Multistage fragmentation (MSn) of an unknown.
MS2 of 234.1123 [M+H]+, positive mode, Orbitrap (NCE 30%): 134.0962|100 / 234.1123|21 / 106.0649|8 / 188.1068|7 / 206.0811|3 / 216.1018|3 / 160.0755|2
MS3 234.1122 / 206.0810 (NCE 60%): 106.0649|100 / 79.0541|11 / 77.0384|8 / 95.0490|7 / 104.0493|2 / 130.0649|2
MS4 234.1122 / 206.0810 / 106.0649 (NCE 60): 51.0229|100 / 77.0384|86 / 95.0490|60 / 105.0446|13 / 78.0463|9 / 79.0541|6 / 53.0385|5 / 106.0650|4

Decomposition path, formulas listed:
C13H16NO3+, minus C2H4 gives C11H12NO3+, minus C4H4O3 gives C7H8N+
formula: C13H15NO3
smiles: CCc1ccccc1N1CC(C(=O)O)CC1=O
